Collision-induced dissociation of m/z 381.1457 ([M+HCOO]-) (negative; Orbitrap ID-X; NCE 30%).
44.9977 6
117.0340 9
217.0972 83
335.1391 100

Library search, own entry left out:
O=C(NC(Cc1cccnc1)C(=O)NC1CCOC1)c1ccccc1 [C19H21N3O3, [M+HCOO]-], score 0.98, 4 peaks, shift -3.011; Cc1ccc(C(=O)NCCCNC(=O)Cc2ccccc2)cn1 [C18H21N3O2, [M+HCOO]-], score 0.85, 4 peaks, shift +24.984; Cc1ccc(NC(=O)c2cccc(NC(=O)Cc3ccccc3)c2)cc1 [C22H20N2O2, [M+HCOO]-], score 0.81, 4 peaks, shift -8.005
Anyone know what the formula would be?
C20H20N2O3
Major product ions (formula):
335.1391 C20H19N2O3-, 117.0340 C8H5O-
Determine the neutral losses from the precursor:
CH2O2 (formic acid from the adduct) to 335.1391
How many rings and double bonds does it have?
12
What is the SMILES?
N(C(=O)CC(C)C)c1ccc(NC(=O)c2cc3ccccc3o2)cc1
Title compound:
N-{4-[(3-methylbutanoyl)amino]phenyl}-1-benzofuran-2-carboxamide
